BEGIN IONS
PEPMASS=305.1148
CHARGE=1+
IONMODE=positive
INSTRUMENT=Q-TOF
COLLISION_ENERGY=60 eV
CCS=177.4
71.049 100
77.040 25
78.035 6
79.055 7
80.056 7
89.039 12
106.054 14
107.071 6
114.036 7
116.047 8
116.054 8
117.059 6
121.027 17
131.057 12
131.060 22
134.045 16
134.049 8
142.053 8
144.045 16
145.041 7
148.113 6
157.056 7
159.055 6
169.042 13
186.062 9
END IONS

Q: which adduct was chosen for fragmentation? [M+H]+. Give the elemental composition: C15H16N2O5. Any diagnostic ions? 77.040 = phenyl. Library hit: methyl 2-{4-[5-(oxolan-2-yl)-1,2,4-oxadiazol-3-yl]phenoxy}acetate. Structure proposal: COC(=O)COc1ccc(-c2noc(C3CCCO3)n2)cc1.
